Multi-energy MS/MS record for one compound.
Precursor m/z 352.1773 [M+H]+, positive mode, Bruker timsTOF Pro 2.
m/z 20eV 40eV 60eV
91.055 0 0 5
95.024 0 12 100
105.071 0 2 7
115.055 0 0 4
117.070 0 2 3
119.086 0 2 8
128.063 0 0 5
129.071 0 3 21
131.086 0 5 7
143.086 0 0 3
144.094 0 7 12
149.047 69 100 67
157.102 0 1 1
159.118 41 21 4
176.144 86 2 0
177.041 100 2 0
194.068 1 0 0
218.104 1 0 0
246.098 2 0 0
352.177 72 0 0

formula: C19H21N5O2
smiles: Cc1ccc(C)c(C2CCCN2C(=O)Cn2ncn3nccc3c2=O)c1
